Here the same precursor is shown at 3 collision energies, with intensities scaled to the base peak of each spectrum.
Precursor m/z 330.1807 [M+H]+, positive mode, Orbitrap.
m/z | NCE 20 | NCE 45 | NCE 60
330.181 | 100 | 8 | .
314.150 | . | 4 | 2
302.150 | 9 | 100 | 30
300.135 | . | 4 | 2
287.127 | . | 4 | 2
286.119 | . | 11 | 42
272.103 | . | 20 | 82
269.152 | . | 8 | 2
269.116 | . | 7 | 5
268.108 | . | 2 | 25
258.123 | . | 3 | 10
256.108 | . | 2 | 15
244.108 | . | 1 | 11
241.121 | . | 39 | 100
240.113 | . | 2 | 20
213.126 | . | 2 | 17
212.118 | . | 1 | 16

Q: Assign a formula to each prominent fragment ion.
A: 302.150 C16H20N3O3+; 286.119 C15H16N3O3+; 272.103 C14H14N3O3+; 268.108 C15H14N3O2+; 256.108 C14H14N3O2+; 244.108 C13H14N3O2+; 240.113 C14H14N3O+; 213.126 C13H15N3+
Q: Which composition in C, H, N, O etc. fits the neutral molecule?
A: C18H23N3O3
Q: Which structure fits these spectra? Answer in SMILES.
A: COc1cc(Nc2cc(C3CCC3)nc(C)n2)cc(OC)c1OC
